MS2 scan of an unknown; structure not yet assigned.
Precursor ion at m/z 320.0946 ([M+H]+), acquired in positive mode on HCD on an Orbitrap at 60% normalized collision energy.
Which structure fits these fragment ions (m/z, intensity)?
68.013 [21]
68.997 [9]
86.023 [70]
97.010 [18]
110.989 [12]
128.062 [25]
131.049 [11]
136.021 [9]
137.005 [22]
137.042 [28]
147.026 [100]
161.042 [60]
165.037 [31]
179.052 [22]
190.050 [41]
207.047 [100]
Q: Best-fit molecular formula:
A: C16H17NO4S
Q: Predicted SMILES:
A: CCOC(=O)C1=C(N)OC2=C(C(=O)CCC2)C1c1cccs1
Q: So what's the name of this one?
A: ethyl 2-amino-5-oxo-4-thiophen-2-yl-4,6,7,8-tetrahydrochromene-3-carboxylate
